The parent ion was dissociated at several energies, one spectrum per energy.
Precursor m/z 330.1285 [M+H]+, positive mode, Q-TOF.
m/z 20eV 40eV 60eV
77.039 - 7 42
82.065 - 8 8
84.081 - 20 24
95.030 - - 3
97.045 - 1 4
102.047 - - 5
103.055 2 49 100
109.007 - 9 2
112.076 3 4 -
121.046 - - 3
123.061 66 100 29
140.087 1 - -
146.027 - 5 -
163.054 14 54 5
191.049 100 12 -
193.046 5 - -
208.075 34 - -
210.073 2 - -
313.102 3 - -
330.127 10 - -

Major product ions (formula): 208.075 C6H14N3O3S+; 123.061 C8H8F+; 103.055 C8H7+; 84.081 C5H10N+; 77.039 C6H5+. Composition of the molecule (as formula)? C14H20FN3O3S. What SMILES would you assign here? CC(NC(=O)C1CCN(S(N)(=O)=O)CC1)c1cccc(F)c1.
